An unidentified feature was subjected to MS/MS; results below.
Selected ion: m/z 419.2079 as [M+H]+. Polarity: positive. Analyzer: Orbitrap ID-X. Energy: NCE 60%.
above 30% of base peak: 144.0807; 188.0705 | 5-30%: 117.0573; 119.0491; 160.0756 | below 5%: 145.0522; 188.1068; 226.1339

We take [M+H]+, so the intact neutral weighs 419.2079 - 1.0073 = 418.2006 Da.
At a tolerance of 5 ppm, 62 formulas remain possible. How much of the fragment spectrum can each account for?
C24H26N4O3 +0.3 ppm, 100%
C17H26N10OS -1.3 ppm, 100%
C19H27ClN8O +2.4 ppm, 100%
C21H27FN4O4 -2.4 ppm, 100%
C18H27N8O2P +2.8 ppm, 100%
Candidate C24H26N4O3 preferred (+0.3 ppm, RDBE 14); candidates such as C17H26N10OS achieve the same coverage only with more heteroatom kinds.
Which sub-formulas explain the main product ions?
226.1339 C14H16N3+, loss of C10H11NO3
188.0705 C11H10NO2+, loss of C13H17N3O
160.0756 C10H10NO+, loss of C14H17N3O2
145.0522 C9H7NO+, loss of C15H20N3O2
144.0807 C10H10N+, loss of C14H17N3O3
117.0573 C8H7N+, loss of C16H20N3O3
Each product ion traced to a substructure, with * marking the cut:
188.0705 *C(=O)c1cc2cc(OC)ccc2n1C
160.0756 *c1cc2cc(OC)ccc2n1C
144.0807 *CCc1c[nH]c2ccccc12
117.0573 *c1c[nH]c2ccccc12
Confirmed: COc1ccc2c(c1)cc(C(=O)NC(C)C(=O)NCCc1c[nH]c3ccccc13)n2C (C24H26N4O3).
Assign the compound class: Organic acids and derivatives / Carboxylic acids and derivatives
